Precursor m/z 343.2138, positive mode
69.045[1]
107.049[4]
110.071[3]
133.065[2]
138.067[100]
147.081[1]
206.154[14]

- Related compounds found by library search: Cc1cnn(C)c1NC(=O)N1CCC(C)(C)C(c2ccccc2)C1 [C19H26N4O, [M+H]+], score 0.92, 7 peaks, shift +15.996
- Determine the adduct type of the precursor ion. [M+H]+
- Neutral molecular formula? C19H26N4O2
- Key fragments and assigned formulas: 206.154 C13H20NO+, 138.067 C6H8N3O+, 107.049 C7H7O+
- What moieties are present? phenol, urea, benzene ring, piperidine, pyrazole
- Putative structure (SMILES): Cc1cc(NC(=O)N2CCC(CCc3ccc(O)cc3)CC2)n(C)n1
- Instrument: Bruker timsTOF Pro 2
- Which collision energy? 40 eV
- CCS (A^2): 191.1
